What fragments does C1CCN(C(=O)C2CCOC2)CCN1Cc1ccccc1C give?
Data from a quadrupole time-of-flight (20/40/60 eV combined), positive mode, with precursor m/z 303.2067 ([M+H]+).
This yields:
77.0394 9 C6H5+
79.0549 7 C6H7+
103.0550 8 C8H7+
105.0707 100 C8H9+
156.1031 2 C8H14NO2+
197.1294 11 C10H17N2O2+
303.2067 57 C18H27N2O2+
